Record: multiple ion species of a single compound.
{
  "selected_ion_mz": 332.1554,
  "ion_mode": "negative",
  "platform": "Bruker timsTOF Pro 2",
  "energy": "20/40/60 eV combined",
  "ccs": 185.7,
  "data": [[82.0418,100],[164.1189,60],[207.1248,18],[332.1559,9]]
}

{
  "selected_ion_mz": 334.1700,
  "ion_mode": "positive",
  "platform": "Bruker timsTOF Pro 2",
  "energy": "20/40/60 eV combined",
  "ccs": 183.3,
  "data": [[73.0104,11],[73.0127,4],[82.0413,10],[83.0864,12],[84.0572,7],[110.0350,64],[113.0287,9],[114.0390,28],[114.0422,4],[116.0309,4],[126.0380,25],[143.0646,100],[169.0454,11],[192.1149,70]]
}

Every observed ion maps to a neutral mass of 333.1627 from 332.1554 as [M-H]-; 333.1627 from 334.1700 as [M+H]+.
formula: C16H23N5OS
fragments: from the [M+H]+ precursor, 143.0646 C6H11N2S+, 126.0380 C6H8NS+, 114.0390 C5H8NS+, 110.0350 C4H4N3O+, 83.0864 C6H11+
smiles: Cc1cnc(CCNC(=O)Nc2ccnn2C2CCCCC2)s1
